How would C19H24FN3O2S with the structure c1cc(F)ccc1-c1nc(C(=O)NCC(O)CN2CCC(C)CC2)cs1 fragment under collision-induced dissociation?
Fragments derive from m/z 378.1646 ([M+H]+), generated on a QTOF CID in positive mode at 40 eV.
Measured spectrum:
Peak Mass abundance
1 279.0604 38
2 235.0341 13
3 223.0341 5
4 206.0078 100
5 138.1282 75
6 112.1126 14
7 96.0813 7
CCS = 195.0
